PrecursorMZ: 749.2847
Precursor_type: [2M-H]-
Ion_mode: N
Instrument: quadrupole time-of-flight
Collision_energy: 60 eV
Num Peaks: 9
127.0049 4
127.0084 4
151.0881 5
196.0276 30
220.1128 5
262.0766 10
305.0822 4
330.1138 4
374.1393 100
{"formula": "C18H22ClN5O2", "fragments": "374.1393 C18H21ClN5O2-; 196.0276 C8H7ClN3O-; 151.0881 C8H11N2O-", "smiles": "CC1Cc2c(C(=O)N3CCN(c4ccc(Cl)cn4)CC3)n[nH]c2C(C)O1", "name": "rac-1-(5-chloropyridin-2-yl)-4-[(5R,7S)-5,7-dimethyl-1H,4H,5H,7H-pyrano[3,4-c]pyrazole-3-carbonyl]piperazine"}
